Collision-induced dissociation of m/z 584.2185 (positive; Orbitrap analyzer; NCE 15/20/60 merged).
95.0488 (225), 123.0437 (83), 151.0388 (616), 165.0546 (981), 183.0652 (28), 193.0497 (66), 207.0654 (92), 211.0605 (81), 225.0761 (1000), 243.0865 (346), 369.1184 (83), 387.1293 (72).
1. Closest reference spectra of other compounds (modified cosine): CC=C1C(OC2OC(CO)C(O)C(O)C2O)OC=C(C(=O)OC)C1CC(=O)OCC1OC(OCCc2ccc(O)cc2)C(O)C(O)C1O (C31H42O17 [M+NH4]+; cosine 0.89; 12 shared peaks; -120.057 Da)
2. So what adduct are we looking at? [M+NH4]+
3. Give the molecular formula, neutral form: C23H34O16
4. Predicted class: Prenol lipids / Terpene glycosides
5. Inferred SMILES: CC=C1C(OC2OC(CO)C(O)C(O)C2O)OC=C(C(=O)OC)C1CC(=O)OC1OC(CO)C(O)C(O)C1O
6. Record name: Methyl glucooleoside
7. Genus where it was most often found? Syringa
